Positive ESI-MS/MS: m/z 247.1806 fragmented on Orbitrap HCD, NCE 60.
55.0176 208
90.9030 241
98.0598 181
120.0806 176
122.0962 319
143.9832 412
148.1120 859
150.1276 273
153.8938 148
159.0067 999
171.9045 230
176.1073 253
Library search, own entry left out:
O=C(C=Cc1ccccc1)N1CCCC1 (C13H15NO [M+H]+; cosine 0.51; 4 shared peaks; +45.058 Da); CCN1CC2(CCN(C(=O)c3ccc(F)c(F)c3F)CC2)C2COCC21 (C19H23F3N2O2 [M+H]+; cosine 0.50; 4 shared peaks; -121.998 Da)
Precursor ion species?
[M+H-H2O]+
Formulas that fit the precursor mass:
C15H24N2O2 (+0.4 ppm), C8H24N8S (-2.2 ppm), C10H25ClN6 (+3.7 ppm), C12H25FN2O3 (-3.9 ppm)
Suggest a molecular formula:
C15H24N2O2
In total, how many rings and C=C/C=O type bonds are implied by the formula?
5
Which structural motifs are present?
lactam; piperidine
Structure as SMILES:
O=C1CCCC2C3CCC[N+]4([O-])CCCC(CN12)C34
Which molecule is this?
Oxymatrine
